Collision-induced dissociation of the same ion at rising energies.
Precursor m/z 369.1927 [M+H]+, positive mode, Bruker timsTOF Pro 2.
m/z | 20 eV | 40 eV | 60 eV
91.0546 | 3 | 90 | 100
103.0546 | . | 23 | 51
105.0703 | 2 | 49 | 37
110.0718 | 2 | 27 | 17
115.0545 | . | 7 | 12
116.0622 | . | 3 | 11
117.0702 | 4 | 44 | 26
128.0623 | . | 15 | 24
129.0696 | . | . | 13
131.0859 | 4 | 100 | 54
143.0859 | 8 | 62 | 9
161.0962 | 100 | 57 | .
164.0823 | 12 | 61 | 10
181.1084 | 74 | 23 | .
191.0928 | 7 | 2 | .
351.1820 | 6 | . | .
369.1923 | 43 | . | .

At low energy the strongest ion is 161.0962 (C11H13O+), but at high energy 91.0546 (C7H7+) outgrows it.
Q: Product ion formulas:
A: 181.1084 C8H13N4O+, 164.0823 C8H10N3O+, 161.0962 C11H13O+, 143.0859 C11H11+, 131.0859 C10H11+, 129.0696 C10H9+, 128.0623 C10H8+, 117.0702 C9H9+
Q: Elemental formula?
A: C20H24N4O3
Q: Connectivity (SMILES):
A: Cn1cc(N2CCC(NC(=O)C3(c4ccccc4)CCOCC3)C2=O)cn1
